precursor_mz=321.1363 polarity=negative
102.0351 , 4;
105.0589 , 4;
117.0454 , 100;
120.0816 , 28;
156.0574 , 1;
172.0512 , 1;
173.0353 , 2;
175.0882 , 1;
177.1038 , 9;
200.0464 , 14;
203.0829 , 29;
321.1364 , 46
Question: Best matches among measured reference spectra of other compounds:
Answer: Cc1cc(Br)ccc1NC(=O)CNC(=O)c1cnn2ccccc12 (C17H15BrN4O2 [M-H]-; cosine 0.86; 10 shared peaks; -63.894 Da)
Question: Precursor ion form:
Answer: [M-H]-
Question: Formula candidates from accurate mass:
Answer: C15H27FO2S2 (-0.2 ppm), C18H18N4O2 (+1.9 ppm), C7H21ClF2N8O2 (-2.6 ppm), C11H23FN6S2 (+8.1 ppm), C15H22N4O2S (-8.6 ppm); 38 CHNOPSFCl formulas within 10 ppm
Question: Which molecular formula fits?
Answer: C18H18N4O2
Question: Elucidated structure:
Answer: CCc1cccc(NC(=O)CNC(=O)c2cnn3ccccc23)c1
Question: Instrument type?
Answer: Bruker timsTOF Pro 2
Question: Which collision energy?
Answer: 20/40/60 eV combined
Question: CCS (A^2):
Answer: 183.6
